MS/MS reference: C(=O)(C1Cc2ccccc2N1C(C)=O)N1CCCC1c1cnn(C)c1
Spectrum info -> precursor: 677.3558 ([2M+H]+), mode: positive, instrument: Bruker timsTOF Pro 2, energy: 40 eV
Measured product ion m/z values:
- 118.0654 / 57
- 135.0943 / 57
- 152.1182 / 108
- 160.0768 / 575
- 176.0726 / 24
- 188.0712 / 1000
- 297.1737 / 55
CCS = 255.0
